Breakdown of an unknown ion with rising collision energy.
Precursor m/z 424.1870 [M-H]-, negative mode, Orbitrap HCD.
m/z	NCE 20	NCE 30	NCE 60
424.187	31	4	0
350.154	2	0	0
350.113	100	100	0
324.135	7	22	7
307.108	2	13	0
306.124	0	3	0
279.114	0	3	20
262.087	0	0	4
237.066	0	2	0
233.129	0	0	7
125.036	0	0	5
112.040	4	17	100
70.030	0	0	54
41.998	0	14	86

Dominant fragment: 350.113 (C19H16N3O4-) at low energy, 112.040 (C5H6NO2-) at high energy.
1. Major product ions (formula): 350.113 C19H16N3O4-; 324.135 C18H18N3O3-; 307.108 C18H15N2O3-; 279.114 C17H15N2O2-; 112.040 C5H6NO2-; 70.030 C3H4NO-; 41.998 CNO-
2. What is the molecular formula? C23H27N3O5
3. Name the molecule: tert-Butyl (5-(2-(2,6-dioxopiperidin-3-yl)-1-oxoisoindolin-4-yl)pent-4-yn-1-yl)carbamate
4. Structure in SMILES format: C1c2c(C#CCCCNC(=O)OC(C)(C)C)cccc2C(=O)N1C1CCC(=O)NC1=O
